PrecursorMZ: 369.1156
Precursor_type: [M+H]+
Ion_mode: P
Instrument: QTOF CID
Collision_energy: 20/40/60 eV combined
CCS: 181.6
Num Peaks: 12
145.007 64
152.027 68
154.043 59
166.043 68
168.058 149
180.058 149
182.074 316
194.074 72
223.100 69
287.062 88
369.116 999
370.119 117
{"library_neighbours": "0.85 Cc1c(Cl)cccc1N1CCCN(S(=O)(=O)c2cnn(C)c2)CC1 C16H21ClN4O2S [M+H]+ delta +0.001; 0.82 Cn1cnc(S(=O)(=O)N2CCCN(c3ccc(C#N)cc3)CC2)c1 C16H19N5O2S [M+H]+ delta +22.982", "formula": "C16H21ClN4O2S", "groups": "aniline nitrogen, sulfonamide, benzene ring, imidazole, aryl chloride", "smiles": "Cc1c(Cl)cccc1N1CCCN(S(=O)(=O)c2cn(C)cn2)CC1"}
